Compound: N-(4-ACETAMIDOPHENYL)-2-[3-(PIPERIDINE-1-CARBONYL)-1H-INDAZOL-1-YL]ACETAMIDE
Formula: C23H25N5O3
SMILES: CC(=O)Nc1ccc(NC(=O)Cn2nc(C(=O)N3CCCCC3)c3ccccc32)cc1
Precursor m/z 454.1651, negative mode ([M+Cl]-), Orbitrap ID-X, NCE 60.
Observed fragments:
#Product m/z	I	annotation
102.034	0.09	C7H4N-
117.045	0.05	C7H5N2-
129.045	0.14	C8H5N2-
130.053	0.07	C8H6N2-
133.040	0.22	C7H5N2O-
147.055	0.31	C8H7N2O-
149.071	0.07	C8H9N2O-
157.040	0.04	C9H5N2O-
175.050	1.00	C9H7N2O2-
228.113	0.21	C13H14N3O-
